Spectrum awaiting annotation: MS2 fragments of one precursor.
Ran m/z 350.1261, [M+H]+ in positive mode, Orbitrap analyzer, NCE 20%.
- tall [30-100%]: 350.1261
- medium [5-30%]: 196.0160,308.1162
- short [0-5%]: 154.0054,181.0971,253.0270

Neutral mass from [M+H]+: 350.1261 - 1.0073 = 349.1188 Da.
Taking C17H20ClN3O3 from the 38 candidates at 5 ppm (-1.4 ppm error, RDBE 9).
Interpreting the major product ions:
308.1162 C15H19ClN3O2+, loss of ketene (C2H2O)
196.0160 C9H7ClNO2+, loss of C8H14N2O
Parts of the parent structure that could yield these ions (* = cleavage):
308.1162 *Nc1ccc(C(=O)N2CCC3(CC2)CNC(=O)C3)cc1Cl
196.0160 *C(=O)c1ccc(NC(C)=O)c(Cl)c1
The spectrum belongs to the C17H20ClN3O3 compound CC(=O)Nc1ccc(C(=O)N2CCC3(CC2)CNC(=O)C3)cc1Cl.
